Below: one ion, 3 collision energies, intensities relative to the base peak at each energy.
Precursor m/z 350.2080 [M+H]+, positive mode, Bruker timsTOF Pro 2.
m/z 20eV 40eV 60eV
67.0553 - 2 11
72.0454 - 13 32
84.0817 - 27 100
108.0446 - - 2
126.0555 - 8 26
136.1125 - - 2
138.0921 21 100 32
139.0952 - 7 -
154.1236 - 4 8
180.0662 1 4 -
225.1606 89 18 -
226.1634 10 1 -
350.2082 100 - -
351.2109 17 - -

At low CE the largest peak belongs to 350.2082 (C18H28N3O4+); by high CE, 84.0817 (C5H10N+) is largest.
{"fragments": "225.1606 C12H21N2O2+, 138.0921 C8H12NO+, 126.0555 C6H8NO2+, 84.0817 C5H10N+, 72.0454 C3H6NO+, 67.0553 C5H7+", "formula": "C18H27N3O4", "smiles": "Cc1cc(O)cc(=O)n1CCC(=O)NC1CCCC1N1CCC(O)C1"}
